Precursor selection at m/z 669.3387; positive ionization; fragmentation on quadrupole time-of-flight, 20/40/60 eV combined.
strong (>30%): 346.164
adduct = [2M+Na]+
formula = C18H21N5O
rdbe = 11
